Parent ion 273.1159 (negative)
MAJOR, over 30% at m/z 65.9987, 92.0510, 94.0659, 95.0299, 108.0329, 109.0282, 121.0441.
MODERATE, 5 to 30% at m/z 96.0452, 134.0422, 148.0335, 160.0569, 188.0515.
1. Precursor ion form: [M-H]-
2. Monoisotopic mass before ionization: 274.1230
3. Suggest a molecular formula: C14H15FN4O
4. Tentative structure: Cc1n[nH]nc1C(=O)N(Cc1ccc(F)cc1)C1CC1
5. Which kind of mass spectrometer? Bruker timsTOF Pro 2
6. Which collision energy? 40 eV
7. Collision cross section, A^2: 165.2
